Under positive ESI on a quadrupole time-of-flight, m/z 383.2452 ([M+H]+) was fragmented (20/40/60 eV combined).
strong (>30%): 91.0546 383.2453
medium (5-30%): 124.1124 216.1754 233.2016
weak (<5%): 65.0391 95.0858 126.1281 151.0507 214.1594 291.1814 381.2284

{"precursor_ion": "C22H31N4O2+", "fragments": "233.2016 C15H25N2+, 216.1754 C15H22N+, 151.0507 C7H7N2O2+, 124.1124 C8H14N+, 91.0546 C7H7+", "formula": "C22H30N4O2", "rdbe": "10", "groups": "amide, tertiary amine, benzene ring, piperidine", "smiles": "CCC1(CNC(=O)c2c(C)c(C)n[nH]c2=O)CCN(Cc2ccccc2)CC1"}
